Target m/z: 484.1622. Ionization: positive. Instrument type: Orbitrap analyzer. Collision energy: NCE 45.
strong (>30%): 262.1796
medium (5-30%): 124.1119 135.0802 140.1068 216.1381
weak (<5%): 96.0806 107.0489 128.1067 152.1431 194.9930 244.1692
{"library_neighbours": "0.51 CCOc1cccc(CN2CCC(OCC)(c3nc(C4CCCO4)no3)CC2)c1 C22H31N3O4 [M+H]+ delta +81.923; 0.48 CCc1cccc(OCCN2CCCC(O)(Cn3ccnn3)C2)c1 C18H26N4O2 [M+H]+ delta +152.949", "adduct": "[M]+", "formula": "C26H30NO4S2+", "name": "Aclidinium", "smiles": "O=C(OC1C[N+]2(CCCOc3ccccc3)CCC1CC2)C(O)(c1cccs1)c1cccs1"}
